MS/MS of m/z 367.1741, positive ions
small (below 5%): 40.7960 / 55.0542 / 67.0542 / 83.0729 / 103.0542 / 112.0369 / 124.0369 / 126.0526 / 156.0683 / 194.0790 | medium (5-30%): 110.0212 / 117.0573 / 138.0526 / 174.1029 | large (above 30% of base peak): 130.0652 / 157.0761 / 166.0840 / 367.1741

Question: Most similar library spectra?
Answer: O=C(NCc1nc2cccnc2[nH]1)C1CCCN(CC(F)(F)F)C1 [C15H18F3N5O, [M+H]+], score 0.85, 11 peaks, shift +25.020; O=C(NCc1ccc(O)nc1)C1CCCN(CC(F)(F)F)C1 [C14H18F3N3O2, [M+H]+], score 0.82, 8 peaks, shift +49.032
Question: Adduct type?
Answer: [M+H]+
Question: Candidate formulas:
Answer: C18H21F3N4O (+0.2 ppm), C16H26F3N2O2P (-4.3 ppm), C12H26N6O5S (-4.7 ppm); 34 CHNOPSFCl formulas within 5 ppm
Question: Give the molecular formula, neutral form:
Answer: C18H21F3N4O
Question: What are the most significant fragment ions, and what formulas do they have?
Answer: 174.1029 C10H12N3+, 166.0840 C7H11F3N+, 157.0761 C10H9N2+, 138.0526 C5H7F3N+, 130.0652 C9H8N+
Question: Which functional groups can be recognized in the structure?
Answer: amide; tertiary amine; benzene ring; piperidine; pyrazole; trifluoromethyl
Question: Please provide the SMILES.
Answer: O=C(NCc1ccccc1-n1cccn1)C1CCCN(CC(F)(F)F)C1
Question: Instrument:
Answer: Orbitrap ID-X
Question: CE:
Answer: NCE 20/30/45/60 merged
